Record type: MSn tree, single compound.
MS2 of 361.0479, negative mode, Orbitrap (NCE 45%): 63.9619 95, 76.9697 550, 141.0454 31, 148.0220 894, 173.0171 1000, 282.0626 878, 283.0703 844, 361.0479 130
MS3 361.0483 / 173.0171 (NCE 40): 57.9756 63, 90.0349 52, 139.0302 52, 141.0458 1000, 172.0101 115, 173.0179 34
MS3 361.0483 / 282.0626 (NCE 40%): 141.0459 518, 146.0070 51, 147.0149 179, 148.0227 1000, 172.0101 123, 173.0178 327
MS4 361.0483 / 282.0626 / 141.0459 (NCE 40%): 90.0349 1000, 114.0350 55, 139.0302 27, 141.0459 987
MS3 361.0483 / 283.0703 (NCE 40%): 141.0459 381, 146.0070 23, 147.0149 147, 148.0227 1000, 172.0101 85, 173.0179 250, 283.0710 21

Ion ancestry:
C17H14FN2O2S2-, minus C8H9FO2S gives C9H5N2S-
C17H14FN2O2S2-, minus CH3O2S gives C16H11FN2S-
C17H14FN2O2S2-, minus CH2O2S gives C16H12FN2S-
Note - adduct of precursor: [M-H]-
What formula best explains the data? C17H15FN2O2S2
Tentative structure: CS(=O)(=O)Nc1ccc(-c2csc(Cc3ccc(F)cc3)n2)cc1
